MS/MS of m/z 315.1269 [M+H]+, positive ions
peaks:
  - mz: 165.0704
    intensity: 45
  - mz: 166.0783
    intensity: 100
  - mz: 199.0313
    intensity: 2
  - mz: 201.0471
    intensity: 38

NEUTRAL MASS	314.1186
FORMULA	C18H19ClN2O
FRAGMENTS	201.0471 C13H10Cl+; 166.0783 C13H10+; 165.0704 C13H9+
SMILES	O=C(NC(c1ccccc1)c1cccc(Cl)c1)C1CCNC1
NAME	N-[(3-chlorophenyl)(phenyl)methyl]pyrrolidine-3-carboxamide
INSTRUMENT	Bruker timsTOF Pro 2
COLLISION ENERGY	40 eV
